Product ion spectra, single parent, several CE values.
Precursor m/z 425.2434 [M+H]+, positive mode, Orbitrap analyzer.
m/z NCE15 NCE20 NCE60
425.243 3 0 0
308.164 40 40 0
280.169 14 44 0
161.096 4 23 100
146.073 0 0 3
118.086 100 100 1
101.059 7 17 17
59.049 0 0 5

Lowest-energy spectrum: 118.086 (C5H12NO2+) on top. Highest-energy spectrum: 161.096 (C11H13O+) on top.
Question: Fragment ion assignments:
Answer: 308.164 C20H22NO2+; 280.169 C19H22NO+; 161.096 C11H13O+; 118.086 C5H12NO2+; 101.059 C5H9O2+
Question: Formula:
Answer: C25H32N2O4
Question: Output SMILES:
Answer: c1ccc(CC(NC(=O)c2ccc(C(C)(C)C)cc2)C(=O)NCCCC(=O)OC)cc1
